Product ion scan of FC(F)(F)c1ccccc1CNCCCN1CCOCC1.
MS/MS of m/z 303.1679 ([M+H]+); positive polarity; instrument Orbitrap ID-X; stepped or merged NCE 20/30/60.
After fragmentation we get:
100.075 62
112.075 3
128.107 100
159.041 22
168.062 11
192.082 6
216.100 32
303.168 60
